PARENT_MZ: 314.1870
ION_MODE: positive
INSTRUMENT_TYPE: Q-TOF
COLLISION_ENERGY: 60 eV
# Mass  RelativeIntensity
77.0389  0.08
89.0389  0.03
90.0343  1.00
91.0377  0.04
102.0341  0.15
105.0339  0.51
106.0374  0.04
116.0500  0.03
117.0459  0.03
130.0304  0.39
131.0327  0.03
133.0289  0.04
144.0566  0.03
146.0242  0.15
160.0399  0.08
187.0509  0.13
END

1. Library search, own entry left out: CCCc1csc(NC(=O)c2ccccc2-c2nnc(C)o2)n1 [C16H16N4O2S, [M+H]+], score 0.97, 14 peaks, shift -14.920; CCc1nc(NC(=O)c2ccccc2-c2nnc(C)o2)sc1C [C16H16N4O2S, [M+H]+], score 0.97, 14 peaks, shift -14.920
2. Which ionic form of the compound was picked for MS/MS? [M+H]+
3. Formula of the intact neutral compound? C18H23N3O2
4. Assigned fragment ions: 130.0304 C8H4NO+, 105.0339 C7H5O+, 90.0343 C6H4N+
5. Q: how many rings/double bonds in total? 9
6. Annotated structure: Cc1nnc(-c2ccccc2C(=O)NC2CCC(C)(C)CC2)o1
7. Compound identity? N-(4,4-dimethylcyclohexyl)-2-(5-methyl-1,3,4-oxadiazol-2-yl)benzamide
